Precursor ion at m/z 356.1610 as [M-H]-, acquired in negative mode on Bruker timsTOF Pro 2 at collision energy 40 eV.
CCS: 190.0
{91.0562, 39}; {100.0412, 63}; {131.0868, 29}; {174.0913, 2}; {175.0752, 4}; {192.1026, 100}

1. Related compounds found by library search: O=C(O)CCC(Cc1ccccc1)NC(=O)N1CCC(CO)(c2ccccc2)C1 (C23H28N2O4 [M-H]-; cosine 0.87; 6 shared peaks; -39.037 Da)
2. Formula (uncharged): C19H23N3O4
3. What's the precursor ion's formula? C19H22N3O4-
4. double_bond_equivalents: 10
5. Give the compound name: 4-{[(1,4-dimethyl-6-oxo-1,6-dihydropyridin-3-yl)carbamoyl]amino}-5-phenylpentanoic acid
6. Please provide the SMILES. Cc1cc(=O)n(C)cc1NC(=O)NC(CCC(=O)O)Cc1ccccc1
